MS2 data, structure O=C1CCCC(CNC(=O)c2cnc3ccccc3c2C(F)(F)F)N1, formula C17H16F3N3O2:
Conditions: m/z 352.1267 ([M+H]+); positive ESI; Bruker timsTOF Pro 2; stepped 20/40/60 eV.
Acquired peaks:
- tall (>30%): 176.0313; 196.0375; 224.0324; 352.1277
- medium (5-30%): 169.0265; 334.1169
- short (<5%): 112.0759; 226.0451
Collision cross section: 178.8
